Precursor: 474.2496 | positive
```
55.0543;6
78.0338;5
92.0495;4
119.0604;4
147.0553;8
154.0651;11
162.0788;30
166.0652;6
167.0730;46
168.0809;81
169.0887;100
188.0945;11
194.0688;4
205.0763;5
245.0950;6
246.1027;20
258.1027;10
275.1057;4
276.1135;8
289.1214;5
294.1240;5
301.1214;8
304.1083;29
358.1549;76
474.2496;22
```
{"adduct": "[M+H]+", "candidate_formulas": "C23H36FNO8 (-0.4 ppm), C27H31N5O3 (-0.8 ppm), C17H37F2N7O2S2 (+1.1 ppm); 66 CHNOPSFCl formulas within 5 ppm", "formula": "C27H31N5O3", "groups": "amide, alcohol, methoxy, primary amine, benzene ring, indole, piperidine", "smiles": "COc1cc(C(=O)N2CCC(O)C(N)C2)cc2nc(-c3cc4ccccc4n3CC3CC3)n(C)c12", "instrument": "Orbitrap ID-X, MSn scans merged into one pseudo-MS2", "collision_energy": "NCE 20/40/45/60 merged"}
